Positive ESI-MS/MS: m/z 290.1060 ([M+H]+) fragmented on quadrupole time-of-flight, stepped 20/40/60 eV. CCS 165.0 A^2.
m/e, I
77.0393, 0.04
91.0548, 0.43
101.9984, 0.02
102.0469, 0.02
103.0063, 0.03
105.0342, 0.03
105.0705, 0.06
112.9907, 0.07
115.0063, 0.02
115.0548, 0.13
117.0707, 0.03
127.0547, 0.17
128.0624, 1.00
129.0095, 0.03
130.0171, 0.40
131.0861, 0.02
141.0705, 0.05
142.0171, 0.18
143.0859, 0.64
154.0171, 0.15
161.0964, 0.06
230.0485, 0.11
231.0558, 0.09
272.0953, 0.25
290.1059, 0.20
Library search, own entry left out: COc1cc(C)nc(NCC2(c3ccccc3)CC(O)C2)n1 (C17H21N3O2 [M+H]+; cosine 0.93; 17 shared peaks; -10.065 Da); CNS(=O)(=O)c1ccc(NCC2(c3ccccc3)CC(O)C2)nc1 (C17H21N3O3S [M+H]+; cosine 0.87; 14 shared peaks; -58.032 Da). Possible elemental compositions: C12H19NO5S (+1.1 ppm), C15H16ClN3O (+1.8 ppm), C8H12F5N5O (+8.7 ppm); 37 CHNOPSFCl formulas within 10 ppm. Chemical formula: C15H16ClN3O. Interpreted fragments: 143.0859 C11H11+, 128.0624 C10H8+, 91.0548 C7H7+. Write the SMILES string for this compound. OC1CC(CNc2ncc(Cl)cn2)(c2ccccc2)C1.
